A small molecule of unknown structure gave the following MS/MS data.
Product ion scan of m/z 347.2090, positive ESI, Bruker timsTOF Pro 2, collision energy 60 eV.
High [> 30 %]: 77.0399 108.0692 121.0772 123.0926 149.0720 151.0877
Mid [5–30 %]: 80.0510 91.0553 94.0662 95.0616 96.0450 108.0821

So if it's [M+H]+, the molecule itself is 347.2090 - 1.0073 = 346.2017 Da.
Note: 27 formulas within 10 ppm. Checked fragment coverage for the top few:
C11H26N10OS +1.6 ppm, 100%
C18H26N4O3 +3.6 ppm, 100%
C23H26N2O -8.1 ppm, 100%
Fragment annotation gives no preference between C18H26N4O3 and C23H26N2O; C18H26N4O3 is the formula (+3.6 ppm, RDBE 8).
Candidate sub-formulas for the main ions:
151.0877 C8H11N2O+, loss of C10H16N2O2
149.0720 C8H9N2O+, loss of C10H18N2O2
123.0926 C7H11N2+, loss of C11H16N2O3
121.0772 C7H9N2+, loss of C11H18N2O3
108.0821 C7H10N+, loss of C11H17N3O3
108.0692 C6H8N2+, loss of C12H19N2O3
91.0553 C7H7+, loss of C11H20N4O3
80.0510 C5H6N+, loss of C13H21N3O3
77.0399 C6H5+, loss of C12H22N4O3
Substructure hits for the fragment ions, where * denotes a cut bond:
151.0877 *C(=O)c1cc(C)nnc1CC
149.0720 *C(=O)c1cc(C)nnc1CC
123.0926 *c1cc(C)nnc1CC
121.0772 *c1cc(C)nnc1CC
These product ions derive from CCc1nnc(C)cc1C(=O)N1CCC(C2CCC(C(N)=O)O2)CC1, molecular formula C18H26N4O3.
